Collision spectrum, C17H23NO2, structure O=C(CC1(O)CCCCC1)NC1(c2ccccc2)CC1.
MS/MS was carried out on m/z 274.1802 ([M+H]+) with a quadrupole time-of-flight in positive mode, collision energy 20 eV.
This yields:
95.0857 (8), 117.0707 (4), 134.0966 (100), 256.1694 (5)
CCS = 239.4
